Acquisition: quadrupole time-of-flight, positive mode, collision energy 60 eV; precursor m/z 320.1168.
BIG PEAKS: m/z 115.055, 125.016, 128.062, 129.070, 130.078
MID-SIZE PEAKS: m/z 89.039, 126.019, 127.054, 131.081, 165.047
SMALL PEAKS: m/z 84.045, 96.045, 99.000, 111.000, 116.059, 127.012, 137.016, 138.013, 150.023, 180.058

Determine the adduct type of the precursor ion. [M+H]+. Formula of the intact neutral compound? C16H18ClN3O2. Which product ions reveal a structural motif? 125.016 = chlorobenzyl. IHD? 9. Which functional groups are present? urea; benzene ring; pyrrolidine; aryl chloride. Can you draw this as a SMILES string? Cc1cc(CNC(=O)N2CCCC2c2cccc(Cl)c2)no1.
